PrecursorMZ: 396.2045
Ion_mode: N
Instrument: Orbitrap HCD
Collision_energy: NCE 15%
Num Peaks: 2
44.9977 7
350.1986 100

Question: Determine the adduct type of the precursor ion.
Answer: [M+HCOO]-
Question: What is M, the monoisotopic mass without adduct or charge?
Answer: 351.2059
Question: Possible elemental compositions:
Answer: C12H27ClFN9 (+0.3 ppm), C20H25N5O (+1.1 ppm), C16H30FNO6 (+1.7 ppm); 13 CHNOPSFCl formulas within 5 ppm
Question: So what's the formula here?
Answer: C20H25N5O
Question: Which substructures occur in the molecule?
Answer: urea, benzene ring, indole, pyrrolidine, pyrazole
Question: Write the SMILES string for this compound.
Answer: Cc1n[nH]c(C)c1C1CCCN1C(=O)NCCc1c[nH]c2ccccc12
